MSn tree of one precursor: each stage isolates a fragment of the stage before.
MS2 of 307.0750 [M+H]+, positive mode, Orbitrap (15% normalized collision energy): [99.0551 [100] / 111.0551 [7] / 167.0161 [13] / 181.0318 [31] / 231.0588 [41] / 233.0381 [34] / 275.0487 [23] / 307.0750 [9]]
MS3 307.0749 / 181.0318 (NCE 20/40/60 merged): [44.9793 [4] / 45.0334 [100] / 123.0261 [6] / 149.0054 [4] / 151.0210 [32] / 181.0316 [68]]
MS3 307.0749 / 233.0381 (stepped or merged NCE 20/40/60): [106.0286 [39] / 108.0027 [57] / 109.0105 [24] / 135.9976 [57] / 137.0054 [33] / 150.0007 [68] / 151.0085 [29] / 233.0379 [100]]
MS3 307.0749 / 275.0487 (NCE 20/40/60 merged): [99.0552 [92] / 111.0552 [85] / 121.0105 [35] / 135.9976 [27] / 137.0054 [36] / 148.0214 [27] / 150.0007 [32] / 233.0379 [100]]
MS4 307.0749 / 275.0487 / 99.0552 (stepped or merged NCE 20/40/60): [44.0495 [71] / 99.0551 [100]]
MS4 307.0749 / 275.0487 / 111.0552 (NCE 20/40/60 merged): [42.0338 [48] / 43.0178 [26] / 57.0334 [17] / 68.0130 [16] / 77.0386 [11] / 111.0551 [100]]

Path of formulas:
C14H15N2O4S+, minus C5H6N2O2 gives C9H9O2S+
C14H15N2O4S+, minus C3H6O2 gives C11H9N2O2S+
C14H15N2O4S+, minus CH4O gives C13H11N2O3S+, minus C9H4O2S gives C4H7N2O+
C14H15N2O4S+, minus CH4O gives C13H11N2O3S+, minus C8H4O2S gives C5H7N2O+
1. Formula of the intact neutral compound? C14H14N2O4S
2. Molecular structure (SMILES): COC(=O)c1ccccc1SCC(=O)Nc1cc(C)on1
